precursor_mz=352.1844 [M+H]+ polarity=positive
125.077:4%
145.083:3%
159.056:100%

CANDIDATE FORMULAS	C8H24F3N9OS (-1.5 ppm), C12H25F4N3O4 (-2.8 ppm), C9H25F3N7O2P (+3.4 ppm), C18H23F2N3O2 (+3.7 ppm), C23H23F2N (-7.8 ppm); 41 CHNOPSFCl formulas within 10 ppm
FORMULA	C18H23F2N3O2
SMILES	COC1(CNC(=O)c2nn(C)c3ccccc23)CCC(C(F)F)CC1
INSTRUMENT	Bruker timsTOF Pro 2
COLLISION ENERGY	40 eV
CCS	184.4
